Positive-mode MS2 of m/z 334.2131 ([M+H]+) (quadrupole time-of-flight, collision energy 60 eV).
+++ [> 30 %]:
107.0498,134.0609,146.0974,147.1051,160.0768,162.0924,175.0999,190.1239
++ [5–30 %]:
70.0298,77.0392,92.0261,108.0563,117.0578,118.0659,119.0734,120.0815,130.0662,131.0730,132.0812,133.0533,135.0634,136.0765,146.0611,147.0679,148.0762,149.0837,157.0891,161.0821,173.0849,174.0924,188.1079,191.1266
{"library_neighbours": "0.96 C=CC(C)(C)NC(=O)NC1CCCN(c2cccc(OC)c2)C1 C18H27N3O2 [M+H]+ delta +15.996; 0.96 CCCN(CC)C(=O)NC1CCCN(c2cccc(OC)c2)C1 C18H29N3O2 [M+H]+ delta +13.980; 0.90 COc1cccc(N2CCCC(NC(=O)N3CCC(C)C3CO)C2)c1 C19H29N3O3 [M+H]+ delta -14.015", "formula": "C18H27N3O3", "fragments": "190.1239 C12H16NO+; 162.0924 C10H12NO+; 134.0609 C8H8NO+", "diagnostic_ions": "77.0392 = phenyl", "groups": "methoxy; aniline nitrogen; urea; benzene ring; piperidine; morpholine", "smiles": "COc1cccc(N2CCCC(NC(=O)N3CCOCC3C)C2)c1"}
